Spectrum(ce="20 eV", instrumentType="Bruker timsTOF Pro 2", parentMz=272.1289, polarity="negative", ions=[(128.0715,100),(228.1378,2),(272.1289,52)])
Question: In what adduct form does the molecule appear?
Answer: [M-H]-
Question: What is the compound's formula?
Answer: C16H19NO3
Question: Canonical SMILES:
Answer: O=C(NC1(C(=O)O)CCCC1)C1CCc2ccccc21
Question: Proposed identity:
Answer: 1-(2,3-dihydro-1H-indene-1-amido)cyclopentane-1-carboxylic acid
